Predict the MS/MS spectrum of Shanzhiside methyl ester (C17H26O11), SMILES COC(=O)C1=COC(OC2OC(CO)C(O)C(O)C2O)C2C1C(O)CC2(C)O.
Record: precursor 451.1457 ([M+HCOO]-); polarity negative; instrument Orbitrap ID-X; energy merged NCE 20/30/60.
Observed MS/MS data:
**BIG PEAKS, >30%** 44.9978; 101.0241; 243.0863
**MID-SIZE PEAKS, 5-30%** 68.9978; 405.1385; 451.1434
**SMALL PEAKS, <5%** 59.0135; 71.0135; 83.0499; 109.0292; 123.0448; 125.0241; 179.0347; 225.0761
